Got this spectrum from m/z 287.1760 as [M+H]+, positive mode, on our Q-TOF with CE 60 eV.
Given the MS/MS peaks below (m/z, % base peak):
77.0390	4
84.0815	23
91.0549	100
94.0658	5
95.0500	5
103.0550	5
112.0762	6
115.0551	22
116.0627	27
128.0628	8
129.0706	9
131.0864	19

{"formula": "C17H22N2O2", "name": "7-(2-benzylazetidine-1-carbonyl)azepan-2-one", "smiles": "O=C1CCCCC(C(=O)N2CCC2Cc2ccccc2)N1"}
